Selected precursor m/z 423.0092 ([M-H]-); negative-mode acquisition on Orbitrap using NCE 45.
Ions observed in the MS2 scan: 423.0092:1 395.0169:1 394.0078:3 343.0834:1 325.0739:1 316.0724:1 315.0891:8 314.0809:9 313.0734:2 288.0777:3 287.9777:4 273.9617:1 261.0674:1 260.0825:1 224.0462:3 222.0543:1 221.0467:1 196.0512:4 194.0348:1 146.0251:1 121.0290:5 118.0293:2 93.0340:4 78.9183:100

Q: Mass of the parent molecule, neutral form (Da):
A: 424.0171
Q: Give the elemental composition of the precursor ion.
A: C19H12BrN4O3-
Q: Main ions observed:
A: 315.0891 C18H11N4O2-, 314.0809 C18H10N4O2-, 287.9777 C12H7BrN3O-, 121.0290 C7H5O2-, 93.0340 C6H5O-
Q: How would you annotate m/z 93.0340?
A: C6H5O-
Q: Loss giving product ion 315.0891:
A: CHBrO
Q: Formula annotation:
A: C19H13BrN4O3
Q: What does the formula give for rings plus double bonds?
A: 15
Q: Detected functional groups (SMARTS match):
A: phenol; aniline nitrogen; benzene ring; imidazole; aryl bromide
Q: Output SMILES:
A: Oc1cccc(-c2nc3cnc(Br)cn3c2Nc2ccc3c(c2)OCO3)c1
Q: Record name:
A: 3-{3-[(2H-1,3-BENZODIOXOL-5-YL)AMINO]-6-BROMOIMIDAZO[1,2-A]PYRAZIN-2-YL}PHENOL
